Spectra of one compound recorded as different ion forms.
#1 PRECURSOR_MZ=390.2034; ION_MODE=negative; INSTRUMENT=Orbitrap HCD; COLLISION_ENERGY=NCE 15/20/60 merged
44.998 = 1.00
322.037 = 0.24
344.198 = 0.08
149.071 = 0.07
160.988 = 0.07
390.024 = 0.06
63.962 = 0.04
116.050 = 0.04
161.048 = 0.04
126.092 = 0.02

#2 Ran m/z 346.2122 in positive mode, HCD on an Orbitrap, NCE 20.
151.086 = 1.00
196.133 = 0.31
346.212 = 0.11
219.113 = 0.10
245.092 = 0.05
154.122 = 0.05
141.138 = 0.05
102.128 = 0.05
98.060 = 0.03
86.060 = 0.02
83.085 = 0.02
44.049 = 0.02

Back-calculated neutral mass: 345.2052 from 390.2034 as [M+HCOO]-, 345.2049 from 346.2122 as [M+H]+.
Which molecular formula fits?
C19H27N3O3
Which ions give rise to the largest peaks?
from the [M+H]+ precursor, 245.092 C13H13N2O3+, 219.113 C12H15N2O2+, 196.133 C11H18NO2+, 154.122 C9H16NO+, 151.086 C8H11N2O+
Which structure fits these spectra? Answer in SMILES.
Cc1cnc2c(c1)N(C(=O)CC(C)NC(=O)C1CCCCC1)CCO2
